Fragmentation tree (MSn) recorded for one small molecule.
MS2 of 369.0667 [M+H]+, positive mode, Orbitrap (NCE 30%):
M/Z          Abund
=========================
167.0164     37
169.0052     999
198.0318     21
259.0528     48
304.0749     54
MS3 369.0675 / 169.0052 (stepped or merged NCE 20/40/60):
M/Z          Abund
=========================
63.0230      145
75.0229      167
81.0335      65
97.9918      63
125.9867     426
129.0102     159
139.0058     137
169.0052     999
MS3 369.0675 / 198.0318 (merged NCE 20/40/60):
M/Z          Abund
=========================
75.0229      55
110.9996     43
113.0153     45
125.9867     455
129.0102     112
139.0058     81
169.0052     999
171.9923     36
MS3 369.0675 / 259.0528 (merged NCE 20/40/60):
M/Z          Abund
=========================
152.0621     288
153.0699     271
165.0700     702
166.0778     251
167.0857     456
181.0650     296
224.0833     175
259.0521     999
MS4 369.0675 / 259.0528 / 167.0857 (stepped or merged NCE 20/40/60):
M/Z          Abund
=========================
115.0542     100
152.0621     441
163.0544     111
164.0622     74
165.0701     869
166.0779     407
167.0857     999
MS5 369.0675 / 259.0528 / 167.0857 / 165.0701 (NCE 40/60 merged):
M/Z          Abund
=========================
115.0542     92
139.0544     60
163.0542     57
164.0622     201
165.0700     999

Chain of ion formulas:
C16H18ClN2O4S+, minus C8H12N2O2S gives C8H6ClO2+
C16H18ClN2O4S+, minus C7H9NO2S gives C9H9ClNO2+
- Top-ranked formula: C16H17ClN2O4S
- What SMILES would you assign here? COc1ccc(Cl)cc1C(=O)NCCc1ccc(S(N)(=O)=O)cc1
